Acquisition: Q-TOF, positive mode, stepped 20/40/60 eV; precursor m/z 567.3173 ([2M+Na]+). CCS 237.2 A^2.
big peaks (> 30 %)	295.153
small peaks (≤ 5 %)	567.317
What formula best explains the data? C15H20N4O
